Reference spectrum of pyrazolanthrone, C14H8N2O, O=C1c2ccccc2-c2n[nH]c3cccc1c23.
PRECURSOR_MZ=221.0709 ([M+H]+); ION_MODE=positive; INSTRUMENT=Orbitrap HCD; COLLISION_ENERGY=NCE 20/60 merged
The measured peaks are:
{"mz_values": [139.0542, 140.0494, 164.0621, 165.0701, 166.0653, 192.0685, 221.0714],
 "intensity_values": [3, 3, 3, 25, 13, 4, 100],
 "label": ["", "", "", "", "", "C13H8N2+", "C14H9N2O+"]}
